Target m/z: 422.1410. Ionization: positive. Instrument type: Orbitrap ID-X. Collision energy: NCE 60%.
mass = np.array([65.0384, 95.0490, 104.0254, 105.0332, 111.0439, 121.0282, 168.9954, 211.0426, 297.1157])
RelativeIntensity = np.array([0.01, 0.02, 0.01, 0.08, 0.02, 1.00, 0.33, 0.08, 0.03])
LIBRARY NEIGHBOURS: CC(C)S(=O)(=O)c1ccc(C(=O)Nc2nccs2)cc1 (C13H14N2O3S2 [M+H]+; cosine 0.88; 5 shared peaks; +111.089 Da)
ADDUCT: [M+H]+
FORMULA: C24H23NO4S
FRAGMENTS: 211.0426 C10H11O3S+, 168.9954 C7H5O3S+, 105.0332 C7H5O+
RDBE: 14
SMILES: Cc1ccc(NC(=O)c2ccc(S(=O)(=O)C(C)C)cc2)c(C(=O)c2ccccc2)c1
